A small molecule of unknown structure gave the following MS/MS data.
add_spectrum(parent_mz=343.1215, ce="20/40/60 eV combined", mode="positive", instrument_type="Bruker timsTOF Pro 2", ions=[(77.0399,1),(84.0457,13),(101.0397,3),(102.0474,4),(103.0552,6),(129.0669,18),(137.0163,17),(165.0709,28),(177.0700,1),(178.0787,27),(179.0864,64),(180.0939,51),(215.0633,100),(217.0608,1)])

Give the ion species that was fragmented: [M+H]+. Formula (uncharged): C19H19ClN2O2. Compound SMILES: O=C1CCC(C(=O)NC(Cc2ccccc2Cl)c2ccccc2)N1.
